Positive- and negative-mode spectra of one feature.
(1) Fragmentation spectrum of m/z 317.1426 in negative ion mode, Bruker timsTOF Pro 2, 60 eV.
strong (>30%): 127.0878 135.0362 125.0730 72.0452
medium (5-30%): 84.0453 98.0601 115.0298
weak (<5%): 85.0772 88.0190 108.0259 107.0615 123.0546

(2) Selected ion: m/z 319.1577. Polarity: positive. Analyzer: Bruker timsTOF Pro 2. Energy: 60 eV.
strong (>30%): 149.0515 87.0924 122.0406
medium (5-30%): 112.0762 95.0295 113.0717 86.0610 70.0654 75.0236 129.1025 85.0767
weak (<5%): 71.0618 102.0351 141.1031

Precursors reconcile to 318.1499 from 317.1426 as [M-H]-; 318.1504 from 319.1577 as [M+H]+.
Question: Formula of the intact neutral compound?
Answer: C16H19FN4O2
Question: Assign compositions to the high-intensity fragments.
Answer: from the [M+H]+ precursor, 149.0515 C8H6FN2+; 122.0406 C7H5FN+; 112.0762 C6H10NO+; 95.0295 C6H4F+; 87.0924 C4H11N2+
Question: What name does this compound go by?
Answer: 2-{[3-(4-acetylpiperazin-1-yl)-3-oxopropyl]amino}-5-fluorobenzonitrile
Question: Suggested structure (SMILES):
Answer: O=C(C)N1CCN(C(=O)CCNc2ccc(F)cc2C#N)CC1
